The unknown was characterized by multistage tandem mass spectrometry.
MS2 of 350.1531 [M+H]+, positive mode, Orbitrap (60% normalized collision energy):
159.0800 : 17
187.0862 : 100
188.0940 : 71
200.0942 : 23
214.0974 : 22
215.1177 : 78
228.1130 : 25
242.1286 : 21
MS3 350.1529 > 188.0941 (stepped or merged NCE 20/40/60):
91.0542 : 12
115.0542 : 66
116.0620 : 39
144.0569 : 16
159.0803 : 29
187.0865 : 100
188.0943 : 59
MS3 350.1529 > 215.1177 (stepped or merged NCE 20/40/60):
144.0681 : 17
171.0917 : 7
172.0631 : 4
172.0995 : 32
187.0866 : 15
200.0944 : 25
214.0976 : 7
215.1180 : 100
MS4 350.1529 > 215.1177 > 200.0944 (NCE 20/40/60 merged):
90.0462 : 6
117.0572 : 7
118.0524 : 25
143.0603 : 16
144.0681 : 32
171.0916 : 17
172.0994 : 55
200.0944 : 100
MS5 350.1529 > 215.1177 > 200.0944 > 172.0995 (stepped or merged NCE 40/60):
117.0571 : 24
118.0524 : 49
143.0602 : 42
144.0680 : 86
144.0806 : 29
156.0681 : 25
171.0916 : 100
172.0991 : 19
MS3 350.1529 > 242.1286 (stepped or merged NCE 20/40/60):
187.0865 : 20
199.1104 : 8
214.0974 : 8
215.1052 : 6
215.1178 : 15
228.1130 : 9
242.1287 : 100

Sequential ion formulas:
C17H24N3O3S+ -(C6H12NO2S)-> C11H12N2O+
C17H24N3O3S+ -(C4H9NO2S)-> C13H15N2O+ -(CH3)-> C12H12N2O+ -(CO)-> C11H12N2+
C17H24N3O3S+ -(C3H8O2S)-> C14H16N3O+
Chemical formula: C17H23N3O3S
Output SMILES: CCCS(=O)(=O)N1CCCn2nc(-c3cccc(OC)c3)cc2C1
Common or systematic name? 2-(3-METHOXYPHENYL)-5-(PROPANE-1-SULFONYL)-4H,5H,6H,7H,8H-PYRAZOLO[1,5-A][1,4]DIAZEPINE
